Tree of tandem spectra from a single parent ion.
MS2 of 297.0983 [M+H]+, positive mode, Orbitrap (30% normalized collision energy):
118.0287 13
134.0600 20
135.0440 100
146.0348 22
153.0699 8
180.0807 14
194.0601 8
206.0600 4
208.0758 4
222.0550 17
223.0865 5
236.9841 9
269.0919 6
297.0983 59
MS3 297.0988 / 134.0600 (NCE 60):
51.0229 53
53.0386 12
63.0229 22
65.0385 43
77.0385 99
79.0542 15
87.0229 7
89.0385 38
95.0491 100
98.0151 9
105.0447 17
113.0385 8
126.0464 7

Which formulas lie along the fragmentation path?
C15H13N4O3+, minus C7H5N3O2 gives C8H8NO+
Formula: C15H12N4O3
Structural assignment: c1cc2n[nH]nc2cc1C(=O)NCc1cccc(C(=O)O)c1
